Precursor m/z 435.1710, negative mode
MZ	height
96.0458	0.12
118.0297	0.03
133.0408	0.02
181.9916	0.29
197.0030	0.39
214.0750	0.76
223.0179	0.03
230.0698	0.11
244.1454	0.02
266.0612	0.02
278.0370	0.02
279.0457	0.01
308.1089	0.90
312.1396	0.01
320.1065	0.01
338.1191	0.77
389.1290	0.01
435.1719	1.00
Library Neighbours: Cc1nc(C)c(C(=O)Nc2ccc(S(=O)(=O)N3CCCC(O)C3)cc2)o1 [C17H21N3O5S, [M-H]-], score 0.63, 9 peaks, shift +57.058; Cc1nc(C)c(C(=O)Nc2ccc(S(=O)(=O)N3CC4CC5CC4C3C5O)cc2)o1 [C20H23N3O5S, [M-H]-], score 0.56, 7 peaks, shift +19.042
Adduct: [M-H]-
Formula: C20H28N4O5S
Fragments: 338.1191 C15H20N3O4S-, 308.1089 C14H18N3O3S-, 197.0030 C7H5N2O3S-, 181.9916 C7H4NO3S-, 118.0297 C7H4NO-, 96.0458 C5H6NO-
Smiles: CCC(CO)N1CCN(S(=O)(=O)c2ccc(NC(=O)c3oc(C)nc3C)cc2)CC1
Instrument: Bruker timsTOF Pro 2
Collision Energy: 40 eV
Ccs: 204.1
